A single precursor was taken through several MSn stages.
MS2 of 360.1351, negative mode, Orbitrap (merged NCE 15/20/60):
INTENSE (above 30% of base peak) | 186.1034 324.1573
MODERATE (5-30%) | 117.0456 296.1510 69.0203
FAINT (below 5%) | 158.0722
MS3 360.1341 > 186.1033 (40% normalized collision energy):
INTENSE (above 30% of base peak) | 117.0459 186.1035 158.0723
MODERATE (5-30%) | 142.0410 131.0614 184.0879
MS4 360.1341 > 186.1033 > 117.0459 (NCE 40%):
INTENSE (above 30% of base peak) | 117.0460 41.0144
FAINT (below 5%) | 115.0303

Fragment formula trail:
C16H19ClN7O- -(C5H7ClN4O)-> C11H12N3- -(C4H7N)-> C7H5N2-
Which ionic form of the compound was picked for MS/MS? [M+Cl]-. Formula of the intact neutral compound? C16H19N7O. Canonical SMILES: O=C(CCCn1cnnn1)N1CCCC1c1nc2ccccc2[nH]1.
